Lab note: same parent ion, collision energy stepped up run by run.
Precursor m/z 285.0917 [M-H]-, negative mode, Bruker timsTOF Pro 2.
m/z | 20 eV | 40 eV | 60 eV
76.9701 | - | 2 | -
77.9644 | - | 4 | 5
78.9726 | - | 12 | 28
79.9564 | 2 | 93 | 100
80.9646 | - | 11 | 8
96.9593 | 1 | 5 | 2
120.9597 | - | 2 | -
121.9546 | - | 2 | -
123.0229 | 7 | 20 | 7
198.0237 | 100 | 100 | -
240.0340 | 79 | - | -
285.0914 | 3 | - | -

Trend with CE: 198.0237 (C8H8NO3S-) dominant early, 79.9564 (O3S-) dominant late.
Q: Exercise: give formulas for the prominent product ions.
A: 240.0340 C10H10NO4S-; 198.0237 C8H8NO3S-; 123.0229 C2H7N2O2S-; 79.9564 O3S-; 78.9726 HNO2S-
Q: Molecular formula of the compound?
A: C12H18N2O4S
Q: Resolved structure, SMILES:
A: Cc1ccc(C(CC(=O)O)NS(=O)(=O)N(C)C)cc1
Q: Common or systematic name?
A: 3-[(dimethylsulfamoyl)amino]-3-(4-methylphenyl)propanoic acid
